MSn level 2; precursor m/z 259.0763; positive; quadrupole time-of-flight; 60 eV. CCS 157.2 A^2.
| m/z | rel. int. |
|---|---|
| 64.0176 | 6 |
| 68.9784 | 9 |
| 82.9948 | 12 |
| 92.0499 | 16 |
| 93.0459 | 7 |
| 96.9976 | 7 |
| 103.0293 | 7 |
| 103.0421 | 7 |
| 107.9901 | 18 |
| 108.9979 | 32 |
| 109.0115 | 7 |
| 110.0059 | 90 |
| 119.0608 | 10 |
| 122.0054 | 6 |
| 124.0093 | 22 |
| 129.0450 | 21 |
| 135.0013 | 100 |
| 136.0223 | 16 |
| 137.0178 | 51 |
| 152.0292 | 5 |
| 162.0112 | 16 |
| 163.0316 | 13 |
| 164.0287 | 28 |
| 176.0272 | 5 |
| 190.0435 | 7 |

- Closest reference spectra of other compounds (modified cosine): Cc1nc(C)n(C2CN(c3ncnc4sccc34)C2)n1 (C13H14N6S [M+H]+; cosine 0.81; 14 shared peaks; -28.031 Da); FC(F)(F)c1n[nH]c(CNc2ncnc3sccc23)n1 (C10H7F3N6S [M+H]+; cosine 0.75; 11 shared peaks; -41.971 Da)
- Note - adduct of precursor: [M+H]+
- Possible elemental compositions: C11H10N6S (+1.0 ppm), C12H12F2O4 (-5.2 ppm), C11H7FN6O (+9.6 ppm); 32 CHNOPSFCl formulas within 10 ppm
- State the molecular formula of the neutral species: C11H10N6S
- What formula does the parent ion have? C11H11N6S+
- Output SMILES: c1nc(N2CC(n3cncn3)C2)c2ccsc2n1
